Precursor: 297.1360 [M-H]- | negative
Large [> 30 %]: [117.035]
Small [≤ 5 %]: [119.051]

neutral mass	298.1430
formula	C16H18N4O2
precursor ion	C16H17N4O2-
smiles	c12ccccc1c(C(=O)NCc1nnc(C(C)C)n1C)co2
instrument	Bruker timsTOF Pro 2
collision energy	60 eV
ccs	176.2
